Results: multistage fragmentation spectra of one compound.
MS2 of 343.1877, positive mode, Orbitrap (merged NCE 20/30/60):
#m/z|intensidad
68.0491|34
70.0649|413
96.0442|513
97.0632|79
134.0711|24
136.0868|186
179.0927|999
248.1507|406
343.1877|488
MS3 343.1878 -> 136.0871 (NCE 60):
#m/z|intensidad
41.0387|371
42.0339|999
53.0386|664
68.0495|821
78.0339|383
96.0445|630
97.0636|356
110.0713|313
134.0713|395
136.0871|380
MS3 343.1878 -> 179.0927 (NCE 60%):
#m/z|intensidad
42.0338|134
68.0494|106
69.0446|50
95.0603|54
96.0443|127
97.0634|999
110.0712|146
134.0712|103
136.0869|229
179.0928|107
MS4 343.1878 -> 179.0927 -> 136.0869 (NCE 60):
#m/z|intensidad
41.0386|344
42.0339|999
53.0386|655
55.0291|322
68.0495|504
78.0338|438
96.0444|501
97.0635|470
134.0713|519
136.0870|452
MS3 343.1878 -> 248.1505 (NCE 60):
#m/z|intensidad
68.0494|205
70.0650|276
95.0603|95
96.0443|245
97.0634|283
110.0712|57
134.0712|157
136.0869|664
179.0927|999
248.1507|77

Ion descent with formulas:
C17H23N6O2+ -(C10H13N3O2)-> C7H10N3+
C17H23N6O2+ -(C9H12N2O)-> C8H11N4O+ -(CHNO)-> C7H10N3+
C17H23N6O2+ -(C5H5NO)-> C12H18N5O+
{"adduct": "[M+H]+", "formula": "C17H22N6O2", "smiles": "Cc1nc2n(n1)CC(NC(=O)N1CCC(Oc3ccncc3)C1)CC2"}
